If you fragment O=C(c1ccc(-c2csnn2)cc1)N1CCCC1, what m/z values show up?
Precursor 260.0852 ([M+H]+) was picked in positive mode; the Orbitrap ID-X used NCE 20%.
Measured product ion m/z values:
55.0543 23 C4H7+
98.0601 155 C5H8NO+
161.0056 999
232.0793 970
260.0854 366 C13H14N3OS+
